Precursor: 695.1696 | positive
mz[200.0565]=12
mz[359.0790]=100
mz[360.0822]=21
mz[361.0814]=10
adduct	[2M+Na]+
formula	C14H16N4O4S
instrument	Bruker timsTOF Pro 2
collision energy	stepped 20/40/60 eV
ccs	246.5
